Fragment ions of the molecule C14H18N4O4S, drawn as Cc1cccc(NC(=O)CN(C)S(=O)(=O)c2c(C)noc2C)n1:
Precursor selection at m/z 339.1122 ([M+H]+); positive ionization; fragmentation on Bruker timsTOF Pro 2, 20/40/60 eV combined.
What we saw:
92.050;22.5
108.068;4.6
109.076;43.2
117.996;32.7
119.061;3.2
121.076;18.5
135.056;29.1
149.072;29.3
160.007;60.6
162.004;3.7
164.083;2.0
178.098;15.5
179.106;26.3
203.049;29.0
205.047;2.2
339.112;100.0
